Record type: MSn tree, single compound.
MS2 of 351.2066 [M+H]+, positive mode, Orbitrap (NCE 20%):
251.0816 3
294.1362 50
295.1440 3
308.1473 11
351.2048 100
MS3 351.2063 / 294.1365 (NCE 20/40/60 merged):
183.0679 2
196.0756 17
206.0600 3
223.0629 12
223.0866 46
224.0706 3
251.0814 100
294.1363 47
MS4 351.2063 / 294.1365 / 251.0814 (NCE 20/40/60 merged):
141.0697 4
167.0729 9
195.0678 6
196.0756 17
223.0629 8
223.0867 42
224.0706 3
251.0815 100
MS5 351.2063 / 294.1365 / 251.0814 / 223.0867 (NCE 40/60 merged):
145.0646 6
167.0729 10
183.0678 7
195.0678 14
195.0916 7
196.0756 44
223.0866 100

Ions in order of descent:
C22H27N2O2+, minus C4H9 gives C18H18N2O2+, minus C3H7 gives C15H11N2O2+, minus CO gives C14H11N2O+
Q: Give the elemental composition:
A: C22H26N2O2
Q: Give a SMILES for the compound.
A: CCCCNc1ccc(NCCCC)c2c1C(=O)c1ccccc1C2=O
Q: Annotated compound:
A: Solvent blue 35
